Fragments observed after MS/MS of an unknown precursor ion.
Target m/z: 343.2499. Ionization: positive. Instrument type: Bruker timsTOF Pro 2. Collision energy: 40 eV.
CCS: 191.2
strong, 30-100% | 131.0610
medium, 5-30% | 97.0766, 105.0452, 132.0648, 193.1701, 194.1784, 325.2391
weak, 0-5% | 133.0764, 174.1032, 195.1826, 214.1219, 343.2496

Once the [M+H]+ adduct is accounted for, M = 343.2499 - 1.0073 = 342.2426 Da.
A 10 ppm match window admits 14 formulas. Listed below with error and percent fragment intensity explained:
C17H31FN4O2 -1.4 ppm, 31%
C20H30N4O +1.9 ppm, 94%
C13H27FN10 +6.4 ppm, 31%
With C20H30N4O, the peak at m/z 325.2391 becomes C20H29N4+; with C13H27FN10 it stays unassigned.
Chosen: C20H30N4O. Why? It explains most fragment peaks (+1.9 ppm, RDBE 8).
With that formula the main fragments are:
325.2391 C20H29N4+, loss of water (H2O)
194.1784 C12H22N2+, loss of C8H9N2O
193.1701 C12H21N2+, loss of C8H10N2O
174.1032 C10H12N3+, loss of C10H19NO
133.0764 C8H9N2+, loss of C12H22N2O
131.0610 C8H7N2+, loss of C12H24N2O
97.0766 C5H9N2+, loss of C15H22N2O
Explained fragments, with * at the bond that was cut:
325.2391 *C1(CN2CCN(Cc3cn4ccccc4n3)CC2)CCC(C)CC1
194.1784 *N1CCN(CC2(*)CCC(C)CC2)CC1
193.1701 *N1CCN(CC2(*)CCC(C)CC2)CC1
133.0764 *Cc1cn2ccccc2n1
We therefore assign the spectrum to C(N1CCN(Cc2cn3ccccc3n2)CC1)C1(O)CCC(C)CC1, a compound of formula C20H30N4O.
